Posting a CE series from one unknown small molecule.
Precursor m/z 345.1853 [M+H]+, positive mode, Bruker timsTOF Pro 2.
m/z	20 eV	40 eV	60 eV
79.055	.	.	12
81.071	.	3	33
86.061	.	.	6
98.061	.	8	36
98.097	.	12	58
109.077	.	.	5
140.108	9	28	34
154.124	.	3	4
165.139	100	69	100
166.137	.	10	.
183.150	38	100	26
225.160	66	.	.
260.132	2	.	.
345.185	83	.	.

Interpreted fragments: 225.160 C12H21N2O2+, 183.150 C10H19N2O+, 165.139 C10H17N2+, 140.108 C8H14NO+, 98.097 C6H12N+, 98.061 C5H8NO+, 81.071 C6H9+, 79.055 C6H7+
Predicted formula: C16H28N2O4S
Q: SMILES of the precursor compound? CC(C)(C)S(=O)(=O)CC(=O)N1CCCCC1CN1CCCC1=O
Library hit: 1-({1-[2-(2-methylpropane-2-sulfonyl)acetyl]piperidin-2-yl}methyl)pyrrolidin-2-one
